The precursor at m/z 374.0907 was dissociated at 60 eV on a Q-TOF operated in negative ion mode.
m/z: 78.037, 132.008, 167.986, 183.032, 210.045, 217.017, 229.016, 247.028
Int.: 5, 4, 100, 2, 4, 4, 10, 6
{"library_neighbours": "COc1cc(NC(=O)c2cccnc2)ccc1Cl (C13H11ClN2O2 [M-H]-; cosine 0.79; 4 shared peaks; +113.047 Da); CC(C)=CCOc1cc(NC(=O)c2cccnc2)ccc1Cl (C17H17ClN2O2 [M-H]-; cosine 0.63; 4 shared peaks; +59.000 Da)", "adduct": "[M-H]-", "formula": "C18H18ClN3O4", "fragments": "247.028 C12H8ClN2O2-; 229.016 C12H6ClN2O-; 217.017 C11H6ClN2O-; 167.986 C7H3ClNO2-; 132.008 C7H2NO2-", "smiles": "NC(=O)c1cccc(C(=O)Nc2cc(Cl)ccc2OCC2CCCO2)n1"}
